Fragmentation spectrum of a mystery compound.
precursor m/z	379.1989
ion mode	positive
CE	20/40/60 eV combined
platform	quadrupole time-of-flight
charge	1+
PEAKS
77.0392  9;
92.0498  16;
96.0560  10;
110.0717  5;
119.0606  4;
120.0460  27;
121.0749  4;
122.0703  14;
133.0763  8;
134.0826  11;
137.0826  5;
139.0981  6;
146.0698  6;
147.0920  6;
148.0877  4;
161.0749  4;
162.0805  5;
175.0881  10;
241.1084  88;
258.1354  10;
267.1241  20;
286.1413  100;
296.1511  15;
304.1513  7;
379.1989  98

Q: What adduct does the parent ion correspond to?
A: [M+H]+
Q: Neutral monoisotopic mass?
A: 378.1917
Q: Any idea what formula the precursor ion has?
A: C19H23N8O+
Q: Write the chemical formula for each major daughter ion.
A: 296.1511 C16H18N5O+; 286.1413 C13H16N7O+; 267.1241 C15H15N4O+; 241.1084 C13H13N4O+; 134.0826 C8H10N2+; 122.0703 C6H8N3+; 120.0460 C7H6NO+; 92.0498 C6H6N+
Q: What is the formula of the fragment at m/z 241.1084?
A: C13H13N4O+
Q: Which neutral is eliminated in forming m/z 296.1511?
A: C3H5N3
Q: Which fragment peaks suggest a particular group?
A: 77.0392 = phenyl
Q: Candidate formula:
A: C19H22N8O
Q: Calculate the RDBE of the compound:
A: 13
Q: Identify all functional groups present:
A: amide, tertiary amine, aniline nitrogen, benzene ring, piperazine
Q: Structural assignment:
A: Cc1nc(CN2CCN(c3ccc(C(=O)Nc4ccccc4)nn3)CC2)n[nH]1
